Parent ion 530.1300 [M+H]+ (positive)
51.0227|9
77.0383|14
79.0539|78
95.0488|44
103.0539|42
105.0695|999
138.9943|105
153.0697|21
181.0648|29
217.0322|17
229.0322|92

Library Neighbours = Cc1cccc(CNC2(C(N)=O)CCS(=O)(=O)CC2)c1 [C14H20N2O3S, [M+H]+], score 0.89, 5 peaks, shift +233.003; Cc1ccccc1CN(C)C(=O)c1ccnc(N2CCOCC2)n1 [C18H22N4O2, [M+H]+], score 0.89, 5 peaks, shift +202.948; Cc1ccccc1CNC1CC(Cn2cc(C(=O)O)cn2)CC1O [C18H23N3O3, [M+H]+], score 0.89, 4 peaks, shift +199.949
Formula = C29H24ClN3O3S
Smiles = Cc1ccc(CN(Cc2ccc(-c3ccccc3S(=O)(=O)NC#N)cc2)C(=O)c2ccccc2Cl)cc1
Instrument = Orbitrap ID-X
Collision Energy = 60% (normalized)
